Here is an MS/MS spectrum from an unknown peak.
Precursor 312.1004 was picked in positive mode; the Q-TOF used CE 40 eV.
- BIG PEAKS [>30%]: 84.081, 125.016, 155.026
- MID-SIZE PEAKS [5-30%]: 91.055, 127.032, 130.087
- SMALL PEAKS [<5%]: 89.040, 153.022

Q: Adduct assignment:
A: [M+H]+
Q: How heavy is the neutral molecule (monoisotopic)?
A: 311.0924
Q: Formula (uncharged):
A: C15H18ClNO4
Q: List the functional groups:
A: carboxylic acid, amide, methoxy, benzene ring, aryl chloride
Q: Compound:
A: 1-[2-(5-chloro-2-methoxyphenyl)acetamido]cyclopentane-1-carboxylic acid
Q: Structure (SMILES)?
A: O=C(O)C1(NC(=O)Cc2cc(Cl)ccc2OC)CCCC1
